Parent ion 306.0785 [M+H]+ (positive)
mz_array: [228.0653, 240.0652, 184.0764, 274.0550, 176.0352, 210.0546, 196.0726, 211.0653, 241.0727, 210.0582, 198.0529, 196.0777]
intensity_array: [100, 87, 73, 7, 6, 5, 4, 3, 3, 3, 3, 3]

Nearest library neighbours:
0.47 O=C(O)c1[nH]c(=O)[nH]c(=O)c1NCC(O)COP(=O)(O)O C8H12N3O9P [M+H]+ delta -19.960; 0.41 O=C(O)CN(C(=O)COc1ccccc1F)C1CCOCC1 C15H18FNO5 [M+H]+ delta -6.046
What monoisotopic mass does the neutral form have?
305.0722
Formulas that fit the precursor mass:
C12H13F2NO6 (+0.4 ppm), C15H15NO4S (-3.1 ppm), C11H8F5N5 (+4.1 ppm), C8H20NO7PS (+4.6 ppm); 53 CHNOPSFCl formulas within 10 ppm
What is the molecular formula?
C15H15NO4S
Q: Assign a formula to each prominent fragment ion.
274.0550 C14H12NO3S+; 176.0352 C9H6NO3+
Structural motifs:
carboxylic acid; amide; methoxy; benzene ring; thiophene
Structure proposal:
COCc1cc(NC(=O)Cc2cccs2)cc(C(=O)O)c1
Which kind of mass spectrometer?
Bruker timsTOF Pro 2
Which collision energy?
20 eV
Collision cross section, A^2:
174.6
